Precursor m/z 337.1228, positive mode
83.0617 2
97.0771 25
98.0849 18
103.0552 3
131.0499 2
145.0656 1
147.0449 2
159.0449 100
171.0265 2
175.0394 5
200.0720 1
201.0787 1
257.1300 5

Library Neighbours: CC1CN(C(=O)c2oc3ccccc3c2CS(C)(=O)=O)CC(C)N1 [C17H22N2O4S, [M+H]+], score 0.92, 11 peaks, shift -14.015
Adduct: [M+H]+
Formula: C16H20N2O4S
Smiles: CC1CNCCN1C(=O)c1oc2ccccc2c1CS(C)(=O)=O
Name: 1-[3-(methanesulfonylmethyl)-1-benzofuran-2-carbonyl]-2-methylpiperazine
Instrument: Bruker timsTOF Pro 2
Collision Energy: 40 eV
Ccs: 174.7
